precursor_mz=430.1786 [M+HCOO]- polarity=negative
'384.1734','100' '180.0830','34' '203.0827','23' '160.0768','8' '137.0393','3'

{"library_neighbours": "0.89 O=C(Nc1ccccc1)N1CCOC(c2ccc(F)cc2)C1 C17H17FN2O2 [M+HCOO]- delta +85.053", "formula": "C21H24FN3O3", "fragments": "384.1734 C21H23FN3O3-; 203.0827 C11H11N2O2-; 180.0830 C10H11FNO-; 160.0768 C10H10NO-", "smiles": "O=C(NCc1ccnc(OCC2CC2)c1)N1CCOC(c2ccc(F)cc2)C1", "instrument": "Bruker timsTOF Pro 2", "collision_energy": "20 eV", "ccs": "207.1"}
